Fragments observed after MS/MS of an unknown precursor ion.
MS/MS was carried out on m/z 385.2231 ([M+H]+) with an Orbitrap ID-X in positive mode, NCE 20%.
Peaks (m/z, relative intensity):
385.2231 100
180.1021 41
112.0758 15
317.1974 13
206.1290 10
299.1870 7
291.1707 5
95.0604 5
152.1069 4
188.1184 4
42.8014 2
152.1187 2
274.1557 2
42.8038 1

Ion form [M+H]+; neutral M computed as 385.2231 - 1.0073 = 384.2158.
My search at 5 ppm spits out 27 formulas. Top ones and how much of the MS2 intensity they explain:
C21H28N4O3 -0.8 ppm, 97%
C16H29ClN8O +1.4 ppm, 97%
C15H29N8O2P +1.9 ppm, 92%
Equal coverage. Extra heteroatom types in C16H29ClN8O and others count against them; C21H28N4O3 stands (-0.8 ppm, RDBE 10).
Fragment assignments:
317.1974 C17H25N4O2+, loss of C4H4O
299.1870 C17H23N4O+, loss of C4H6O2
291.1707 C16H23N2O3+, loss of C5H6N2
206.1290 C11H16N3O+, loss of C10H13NO2
188.1184 C11H14N3+, loss of C10H15NO3
180.1021 C10H14NO2+, loss of C11H15N3O
152.1069 C9H14NO+, loss of C12H15N3O2
112.0758 C6H10NO+, loss of C15H19N3O2
95.0604 C5H7N2+, loss of C16H22N2O3
Taken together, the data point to O=C(Nc1ccccn1)C1CCN(C(=O)C2CCN(C(=O)C3CC3)CC2)CC1 (C21H28N4O3).
